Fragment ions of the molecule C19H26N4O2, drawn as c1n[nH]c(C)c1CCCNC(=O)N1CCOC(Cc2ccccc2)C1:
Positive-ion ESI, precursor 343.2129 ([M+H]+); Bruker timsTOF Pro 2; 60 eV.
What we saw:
[(117.071 0.191) [C9H9+] (115.055 0.124) [C9H7+] (95.061 0.153) [C5H7N2+] (91.055 1.000) [C7H7+] (74.061 0.043) [C3H8NO+] (65.039 0.025) [C5H5+]]
